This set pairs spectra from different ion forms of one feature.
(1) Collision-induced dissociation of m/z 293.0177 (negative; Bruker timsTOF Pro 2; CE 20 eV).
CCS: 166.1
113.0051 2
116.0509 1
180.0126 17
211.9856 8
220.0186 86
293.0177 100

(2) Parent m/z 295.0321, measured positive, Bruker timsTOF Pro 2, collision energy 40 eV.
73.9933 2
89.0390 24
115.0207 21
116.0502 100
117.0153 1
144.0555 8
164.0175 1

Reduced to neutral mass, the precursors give 294.0250 from 293.0177 as [M-H]-; 294.0248 from 295.0321 as [M+H]+.
Formula: C11H10N4O2S2
Fragments: from the [M-H]- precursor, 180.0126 C8H6NO2S-
Smiles: Cc1nnc(NS(=O)(=O)c2ccc(CC#N)cc2)s1
